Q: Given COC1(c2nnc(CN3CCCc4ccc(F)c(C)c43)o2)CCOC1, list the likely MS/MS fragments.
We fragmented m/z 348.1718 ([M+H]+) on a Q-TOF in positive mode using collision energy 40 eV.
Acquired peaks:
{"ions": {"149.064": 3, "150.072": 6, "162.072": 4, "163.079": 12, "165.095": 2, "178.103": 100}}
CCS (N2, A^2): 185.2
